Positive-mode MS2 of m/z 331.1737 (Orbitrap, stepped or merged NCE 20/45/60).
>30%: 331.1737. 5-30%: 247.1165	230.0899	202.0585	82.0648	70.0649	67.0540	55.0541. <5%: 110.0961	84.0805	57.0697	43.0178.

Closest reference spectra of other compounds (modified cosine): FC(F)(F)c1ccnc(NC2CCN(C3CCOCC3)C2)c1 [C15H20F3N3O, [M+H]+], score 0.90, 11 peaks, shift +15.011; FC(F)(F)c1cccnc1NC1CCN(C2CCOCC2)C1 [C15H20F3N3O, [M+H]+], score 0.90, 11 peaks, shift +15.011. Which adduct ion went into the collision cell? [M+H]+. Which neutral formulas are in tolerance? C15H21F3N4O (-1.0 ppm), C10H27N4O6P (-1.2 ppm), C11H27ClN4O5 (-1.7 ppm), C16H26O7 (-4.3 ppm); 22 CHNOPSFCl formulas within 5 ppm. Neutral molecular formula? C15H21F3N4O. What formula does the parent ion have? C15H22F3N4O+. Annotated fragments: 230.0899 C10H11F3N3+, 82.0648 C5H8N+, 70.0649 C4H8N+, 67.0540 C5H7+, 55.0541 C4H7+. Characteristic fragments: 70.0649 = pyrrolinium (proline/pyrrolidine immonium); 57.0697 = butyl cation. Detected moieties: tertiary amine, pyrrolidine, pyrimidine, trifluoromethyl. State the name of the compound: 2-methyl-N-[1-(oxan-4-yl)pyrrolidin-3-yl]-6-(trifluoromethyl)pyrimidin-4-amine. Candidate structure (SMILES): Cc1nc(NC2CCN(C3CCOCC3)C2)cc(C(F)(F)F)n1.
